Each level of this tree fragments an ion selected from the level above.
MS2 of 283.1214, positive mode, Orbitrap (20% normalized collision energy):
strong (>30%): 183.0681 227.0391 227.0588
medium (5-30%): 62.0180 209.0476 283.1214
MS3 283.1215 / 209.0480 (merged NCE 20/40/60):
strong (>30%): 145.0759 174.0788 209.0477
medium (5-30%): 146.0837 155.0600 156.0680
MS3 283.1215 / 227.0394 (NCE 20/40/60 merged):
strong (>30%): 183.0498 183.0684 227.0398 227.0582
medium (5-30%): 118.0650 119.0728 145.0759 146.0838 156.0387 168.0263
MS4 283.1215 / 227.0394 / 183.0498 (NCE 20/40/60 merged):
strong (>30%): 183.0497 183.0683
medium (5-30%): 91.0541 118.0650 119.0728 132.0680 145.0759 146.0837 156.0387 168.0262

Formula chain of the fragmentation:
C14H20ClN2O2+, minus C4H10O gives C10H10ClN2O+
Q: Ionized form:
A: [M+H]+
Q: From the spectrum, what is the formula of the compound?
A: C14H19ClN2O2
Q: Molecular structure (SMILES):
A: CC(C)(C)OC(=O)N1CCc2cc(N)c(Cl)cc2C1
